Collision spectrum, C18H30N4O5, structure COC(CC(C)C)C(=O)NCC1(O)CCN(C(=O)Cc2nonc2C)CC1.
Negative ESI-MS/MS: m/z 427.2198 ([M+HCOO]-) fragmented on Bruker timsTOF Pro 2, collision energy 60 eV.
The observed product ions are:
81.992 (14), 99.019 (35), 112.077 (71, C6H10NO-), 126.092 (67, C7H12NO-), 144.102 (75, C7H14NO2-), 158.118 (52, C8H16NO2-), 178.122 (9, C11H16NO-), 200.129 (27, C10H18NO3-), 207.151 (66, C12H19N2O-), 225.159 (18, C12H21N2O2-), 239.177 (49, C13H23N2O2-), 257.187 (100, C13H25N2O3-)
CCS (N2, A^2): 206.1
